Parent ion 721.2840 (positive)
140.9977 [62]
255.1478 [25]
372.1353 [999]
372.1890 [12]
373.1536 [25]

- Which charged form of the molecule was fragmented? [2M+Na]+
- Neutral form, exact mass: 349.1460
- Composition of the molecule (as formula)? C17H23N3O3S
- Fragment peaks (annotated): 372.1353 C17H23N3NaO3S+
- Which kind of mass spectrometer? Bruker timsTOF Pro 2
- Which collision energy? stepped 20/40/60 eV
- Collision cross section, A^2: 258.3
